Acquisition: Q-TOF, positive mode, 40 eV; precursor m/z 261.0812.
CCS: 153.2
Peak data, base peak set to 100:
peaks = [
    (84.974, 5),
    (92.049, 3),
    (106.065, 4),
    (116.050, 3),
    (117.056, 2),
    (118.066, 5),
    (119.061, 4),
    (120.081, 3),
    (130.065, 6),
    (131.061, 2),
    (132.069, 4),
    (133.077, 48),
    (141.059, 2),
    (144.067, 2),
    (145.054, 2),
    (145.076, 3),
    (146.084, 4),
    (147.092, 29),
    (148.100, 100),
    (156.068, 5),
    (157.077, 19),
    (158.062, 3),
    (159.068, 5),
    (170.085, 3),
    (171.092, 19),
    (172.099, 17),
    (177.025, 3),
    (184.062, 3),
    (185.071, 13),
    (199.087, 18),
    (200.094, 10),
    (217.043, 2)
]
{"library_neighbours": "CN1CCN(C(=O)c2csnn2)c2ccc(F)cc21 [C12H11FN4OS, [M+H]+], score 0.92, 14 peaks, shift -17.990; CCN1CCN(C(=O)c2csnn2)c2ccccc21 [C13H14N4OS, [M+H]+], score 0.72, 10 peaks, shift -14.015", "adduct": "[M+H]+", "neutral_mass": "260.0732", "formula": "C12H12N4OS", "fragments": "159.068 C5H11N4S+, 157.077 C10H9N2+, 156.068 C10H8N2+, 148.100 C9H12N2+, 147.092 C9H11N2+, 133.077 C8H9N2+, 130.065 C9H8N+, 118.066 C8H8N+", "smiles": "CN1CCN(C(=O)c2csnn2)c2ccccc21"}
